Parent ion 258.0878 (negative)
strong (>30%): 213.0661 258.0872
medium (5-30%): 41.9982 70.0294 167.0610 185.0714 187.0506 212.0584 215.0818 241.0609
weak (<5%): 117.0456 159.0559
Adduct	[M-H]-
Formula	C13H13N3O3
Fragments	213.0661 C12H9N2O2-; 212.0584 C12H8N2O2-; 187.0506 C10H7N2O2-
Neutral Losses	CH3NO (formamide (or NH3 + CO)) to 213.0661
Diagnostic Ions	41.9982 = cyanate
Rdbe	9
Class	Organoheterocyclic compounds > Isoindoles and derivatives > Isoindolines
Smiles	Nc1cccc2c1CN(C1CCC(=O)NC1=O)C2=O
Name	Lenalidomide
Instrument	Orbitrap ID-X, MSn scans merged into one pseudo-MS2
Collision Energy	NCE 20/30/40/60 merged
